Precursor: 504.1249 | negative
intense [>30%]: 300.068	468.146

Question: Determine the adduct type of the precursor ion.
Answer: [M+Cl]-
Question: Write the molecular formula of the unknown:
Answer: C25H27NO6S
Question: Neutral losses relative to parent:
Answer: ClH (hydrogen chloride) to 468.146
Question: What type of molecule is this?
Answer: Quinolines and derivatives / Phenylquinolines
Question: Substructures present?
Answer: ester; ketone; methoxy; benzene ring; thiophene
Question: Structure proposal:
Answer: C(=O)(OC)C1=C(C)NC2=C(C(=O)CC(c3cccs3)C2)C1c1ccc(OC)c(OC)c1OC
Question: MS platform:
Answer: Orbitrap ID-X
Question: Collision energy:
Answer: NCE 20
